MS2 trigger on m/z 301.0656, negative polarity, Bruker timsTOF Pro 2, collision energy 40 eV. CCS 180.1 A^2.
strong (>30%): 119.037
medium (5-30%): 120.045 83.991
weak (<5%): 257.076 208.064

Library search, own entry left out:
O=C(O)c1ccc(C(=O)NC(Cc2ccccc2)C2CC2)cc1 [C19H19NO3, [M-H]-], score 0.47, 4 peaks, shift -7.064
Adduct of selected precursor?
[M-H]-
Formula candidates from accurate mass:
C7H16ClFN6O2S (+0.3 ppm), C15H14N2O3S (+1.2 ppm), C18H10F4 (+3.4 ppm); 60 CHNOPSFCl formulas within 10 ppm
Formula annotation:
C15H14N2O3S
What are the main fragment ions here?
120.045 C7H6NO-; 119.037 C7H5NO-; 83.991 C3H2NS-
Which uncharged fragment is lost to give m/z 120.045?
C8H7NO2S
SMILES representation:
O=C(O)c1cccc(C(=O)NC(c2nccs2)C2CC2)c1
